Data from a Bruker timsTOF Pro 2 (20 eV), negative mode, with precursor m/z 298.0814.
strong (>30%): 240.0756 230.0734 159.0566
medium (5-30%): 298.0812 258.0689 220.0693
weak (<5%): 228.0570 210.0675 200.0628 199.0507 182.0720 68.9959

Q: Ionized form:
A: [M-H]-
Q: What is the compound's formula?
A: C13H12F3N3O2
Q: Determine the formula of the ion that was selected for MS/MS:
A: C13H11F3N3O2-
Q: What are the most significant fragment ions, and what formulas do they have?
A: 258.0689 C13H9FN3O2-; 230.0734 C12H9FN3O-; 159.0566 C9H7N2O-; 68.9959 CF3-
Q: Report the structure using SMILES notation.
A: c1cc(-n2cccn2)ccc1OCC(=O)NCC(F)(F)F
